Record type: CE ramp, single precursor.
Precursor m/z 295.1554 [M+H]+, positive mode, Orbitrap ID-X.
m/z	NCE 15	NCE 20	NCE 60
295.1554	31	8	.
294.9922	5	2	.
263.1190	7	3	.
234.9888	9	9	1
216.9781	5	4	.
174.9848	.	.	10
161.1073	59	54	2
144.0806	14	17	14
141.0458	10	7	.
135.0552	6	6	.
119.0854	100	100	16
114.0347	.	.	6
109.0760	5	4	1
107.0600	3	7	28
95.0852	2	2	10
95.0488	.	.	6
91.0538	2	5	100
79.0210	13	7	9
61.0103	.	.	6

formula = C17H18N4O
smiles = CC(c1cnccn1)c1nc(C(C)(C)c2ccccc2)no1
